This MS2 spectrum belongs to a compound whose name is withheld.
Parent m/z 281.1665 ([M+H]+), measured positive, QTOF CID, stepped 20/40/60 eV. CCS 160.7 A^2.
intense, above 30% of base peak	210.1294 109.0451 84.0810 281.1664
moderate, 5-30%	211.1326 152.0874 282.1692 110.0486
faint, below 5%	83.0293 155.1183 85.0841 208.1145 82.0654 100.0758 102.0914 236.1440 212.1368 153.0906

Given [M+H]+, one obtains M = 281.1665 - 1.0073 = 280.1592 Da.
Tolerance 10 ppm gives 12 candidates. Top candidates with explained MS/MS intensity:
C15H21FN2O2 +1.8 ppm, 88%
C12H22F2N2O3 -2.2 ppm, 23%
C10H22ClFN6 +4.9 ppm, 58%
C8H18F2N8O +7.4 ppm, 65%
C10H24N4O3S +8.3 ppm, 59%
On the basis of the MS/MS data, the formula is C15H21FN2O2 (+1.8 ppm; 6 rings and double bonds).
Top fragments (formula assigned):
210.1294 C12H17FNO+, loss of C3H5NO
155.1183 C8H15N2O+, loss of C7H7FO
152.0874 C9H11FN+, loss of C6H11NO2
109.0451 C7H6F+, loss of C8H16N2O2; fluorobenzyl
84.0810 C5H10N+, loss of C10H12FNO2; tetrahydropyridinium (piperidine type)
Fragment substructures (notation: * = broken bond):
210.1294 *N1CCC(OCc2ccccc2F)CC1
155.1183 *C1CCN(C(=O)C(C)N)CC1
109.0451 *Cc1ccccc1F
84.0810 *C1CCN(*)CC1
Result: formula C15H21FN2O2, SMILES CC(N)C(=O)N1CCC(OCc2ccccc2F)CC1
